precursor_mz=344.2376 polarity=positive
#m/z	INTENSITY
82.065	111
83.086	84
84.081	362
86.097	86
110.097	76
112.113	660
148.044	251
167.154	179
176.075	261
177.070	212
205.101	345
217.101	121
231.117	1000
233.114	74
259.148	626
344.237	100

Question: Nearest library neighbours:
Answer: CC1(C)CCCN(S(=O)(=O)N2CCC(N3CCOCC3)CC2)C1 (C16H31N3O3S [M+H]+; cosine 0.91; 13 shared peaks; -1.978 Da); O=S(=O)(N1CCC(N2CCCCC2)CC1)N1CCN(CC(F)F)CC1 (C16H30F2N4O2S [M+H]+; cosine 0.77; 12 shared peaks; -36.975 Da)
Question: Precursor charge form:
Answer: [M+H]+
Question: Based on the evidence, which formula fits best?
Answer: C17H33N3O2S
Question: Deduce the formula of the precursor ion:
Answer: C17H34N3O2S+
Question: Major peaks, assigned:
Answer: 259.148 C12H23N2O2S+; 231.117 C10H19N2O2S+; 112.113 C7H14N+
Question: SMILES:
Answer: CC1CC(C)CN(S(=O)(=O)N2CCC(N3CCCCC3)CC2)C1
Question: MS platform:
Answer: Bruker timsTOF Pro 2
Question: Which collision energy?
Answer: 40 eV
Question: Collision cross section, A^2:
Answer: 181.0
